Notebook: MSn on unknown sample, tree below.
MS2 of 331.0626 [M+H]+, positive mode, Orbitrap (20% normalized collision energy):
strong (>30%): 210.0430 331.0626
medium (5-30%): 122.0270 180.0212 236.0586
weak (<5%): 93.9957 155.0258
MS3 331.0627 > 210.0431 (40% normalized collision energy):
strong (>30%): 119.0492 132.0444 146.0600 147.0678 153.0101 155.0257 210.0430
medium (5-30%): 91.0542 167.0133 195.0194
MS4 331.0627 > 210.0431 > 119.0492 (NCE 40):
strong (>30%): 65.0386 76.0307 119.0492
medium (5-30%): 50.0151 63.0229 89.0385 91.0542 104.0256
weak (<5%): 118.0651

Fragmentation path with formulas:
C12H16ClN4O3S+ -(C3H7NO2S)-> C9H9ClN3O+
1. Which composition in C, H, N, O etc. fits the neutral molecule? C12H15ClN4O3S
2. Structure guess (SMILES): CNS(=O)(=O)CCn1cc(-c2ccc(OC)cc2Cl)nn1
